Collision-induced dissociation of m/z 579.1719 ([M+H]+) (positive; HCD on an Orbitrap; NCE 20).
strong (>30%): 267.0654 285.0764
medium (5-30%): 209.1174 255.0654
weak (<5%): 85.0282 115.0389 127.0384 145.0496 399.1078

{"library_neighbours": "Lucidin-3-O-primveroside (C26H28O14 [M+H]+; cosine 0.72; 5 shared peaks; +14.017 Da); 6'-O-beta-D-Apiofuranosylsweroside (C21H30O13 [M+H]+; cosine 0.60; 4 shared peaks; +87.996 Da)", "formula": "C27H30O14", "fragments": "285.0764 C16H13O5+; 267.0654 C16H11O4+; 255.0654 C15H11O4+", "class": "Benzenoids > Anthracenes > Anthraquinones", "smiles": "COc1c(CO)c(OC2OC(COC3OCC(O)C(O)C3O)C(O)C(O)C2O)cc2c1C(=O)c1ccccc1C2=O", "name": "damnacanthol-3-O-beta-primeveroside", "main_family": "Rubiaceae"}
